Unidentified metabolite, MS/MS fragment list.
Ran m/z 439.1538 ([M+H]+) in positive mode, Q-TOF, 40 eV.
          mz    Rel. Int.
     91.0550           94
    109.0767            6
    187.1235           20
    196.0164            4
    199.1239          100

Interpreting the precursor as [M+H]+ gives M = 439.1538 - 1.0073, i.e. 438.1465 Da.
Accurate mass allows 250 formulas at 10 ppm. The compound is C23H23ClN4O3 (+1.5 ppm, 14 rings plus double bonds).
Top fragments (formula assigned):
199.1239 C13H15N2+, loss of C10H9ClN2O3
196.0164 C9H7ClNO2+, loss of C14H17N3O
187.1235 C12H15N2+, loss of C11H9ClN2O3
109.0767 C6H9N2+, loss of C17H15ClN2O3
91.0550 C7H7+, loss of C16H17ClN4O3; benzyl/tropylium
The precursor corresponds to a C23H23ClN4O3 species with structure Cc1nn(Cc2ccccc2)c(C)c1CNC(=O)CN1C(=O)COc2ccc(Cl)cc21.
